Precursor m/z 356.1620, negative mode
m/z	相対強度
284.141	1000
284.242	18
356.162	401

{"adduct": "[M-H]-", "neutral_mass": "357.1689", "formula": "C19H23N3O4", "precursor_ion": "C19H22N3O4-", "groups": "carboxylic acid; amide; benzene ring; pyrazole", "smiles": "Cc1nn(CCC(=O)O)c(C)c1NC(=O)c1cccc(C2CCOC2)c1", "instrument": "Bruker timsTOF Pro 2", "collision_energy": "20 eV", "ccs": "181.8"}
